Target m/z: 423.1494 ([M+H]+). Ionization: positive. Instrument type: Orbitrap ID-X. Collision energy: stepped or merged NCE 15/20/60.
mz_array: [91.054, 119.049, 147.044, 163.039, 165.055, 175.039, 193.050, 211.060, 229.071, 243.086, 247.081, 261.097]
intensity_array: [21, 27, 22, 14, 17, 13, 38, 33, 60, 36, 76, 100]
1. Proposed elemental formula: C17H26O12
2. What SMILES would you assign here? COC(=O)C1=COC(OC2OC(CO)C(O)C(O)C2O)C2C(CO)C(O)C(O)C12
3. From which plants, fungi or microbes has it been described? Nyctanthes arbor-tristis, Morinda coreia
